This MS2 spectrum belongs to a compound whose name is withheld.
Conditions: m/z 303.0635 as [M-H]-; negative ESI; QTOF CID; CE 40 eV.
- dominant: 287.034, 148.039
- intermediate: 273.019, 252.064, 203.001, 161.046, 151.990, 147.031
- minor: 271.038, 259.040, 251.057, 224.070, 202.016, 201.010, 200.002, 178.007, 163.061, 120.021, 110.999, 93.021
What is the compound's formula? C14H13ClN4O2
SMILES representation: COc1ccc(Cl)cc1CNc1ncnc2onc(C)c12
